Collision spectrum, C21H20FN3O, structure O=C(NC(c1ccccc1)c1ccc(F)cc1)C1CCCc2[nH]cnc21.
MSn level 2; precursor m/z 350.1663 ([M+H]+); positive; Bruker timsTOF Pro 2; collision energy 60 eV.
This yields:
165.070(999) <C13H9+>
183.061(357) <C13H8F+>
170.053(125)
185.076(90) <C13H10F+>
152.062(31)
159.061(22)
CCS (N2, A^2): 191.9
